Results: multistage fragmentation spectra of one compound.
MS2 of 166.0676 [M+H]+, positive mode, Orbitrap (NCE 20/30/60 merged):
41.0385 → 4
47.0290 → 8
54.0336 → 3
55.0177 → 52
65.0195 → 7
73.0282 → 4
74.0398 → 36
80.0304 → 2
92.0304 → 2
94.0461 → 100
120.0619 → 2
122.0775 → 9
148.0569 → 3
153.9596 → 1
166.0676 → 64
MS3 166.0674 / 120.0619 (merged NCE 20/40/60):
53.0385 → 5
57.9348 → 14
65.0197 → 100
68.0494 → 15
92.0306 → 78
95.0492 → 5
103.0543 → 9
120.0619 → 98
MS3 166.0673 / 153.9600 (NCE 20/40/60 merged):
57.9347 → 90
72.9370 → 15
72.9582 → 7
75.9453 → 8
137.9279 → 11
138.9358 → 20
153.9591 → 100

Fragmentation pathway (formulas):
C6H10F2NO2+, minus CH2O2 gives C5H8F2N+
From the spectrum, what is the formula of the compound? C6H9F2NO2
What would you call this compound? 1-(2,2-difluoroethyl)azetidine-3-carboxylic acid
Propose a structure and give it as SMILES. O=C(O)C1CN(CC(F)F)C1
